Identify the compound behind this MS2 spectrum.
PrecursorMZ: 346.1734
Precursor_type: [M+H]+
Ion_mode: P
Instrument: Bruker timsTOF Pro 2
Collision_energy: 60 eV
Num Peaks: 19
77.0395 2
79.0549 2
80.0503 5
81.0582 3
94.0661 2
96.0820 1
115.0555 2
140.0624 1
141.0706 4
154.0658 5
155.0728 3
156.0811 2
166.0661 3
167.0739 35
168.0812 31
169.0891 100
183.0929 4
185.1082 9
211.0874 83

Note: [M+H]+ assumed; M = 346.1734 - 1.0073 = 345.1661 Da.
formula_candidates=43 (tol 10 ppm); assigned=C19H21F2N3O; error=+2.5 ppm; rdbe=10
Can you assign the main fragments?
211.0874 C13H11N2O+, loss of C6H11F2N
169.0891 C12H11N+, loss of C7H11F2N2O
168.0812 C12H10N+, loss of C7H12F2N2O
155.0728 C11H9N+, loss of C8H13F2N2O
154.0658 C8H9FNO+, loss of C11H13FN2
81.0582 C5H7N+, loss of C14H15F2N2O
Annotation: CC1(C)C(CNC(=O)NCc2cccc(-c3cccnc3)c2)C1(F)F, C19H21F2N3O
